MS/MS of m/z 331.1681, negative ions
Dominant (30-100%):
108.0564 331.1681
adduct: [M-H]-
formula: C16H21FN6O
fragments: 108.0564 C5H6N3-
groups: piperazine, pyrimidine, aryl fluoride
smiles: Cc1ccnc(N2CCN(c3nc(C(C)C)c(F)c(=O)[nH]3)CC2)n1
name: 5-fluoro-2-[4-(4-methylpyrimidin-2-yl)piperazin-1-yl]-6-(propan-2-yl)-3,4-dihydropyrimidin-4-one
instrument: Orbitrap ID-X
collision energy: NCE 20/45/60 merged
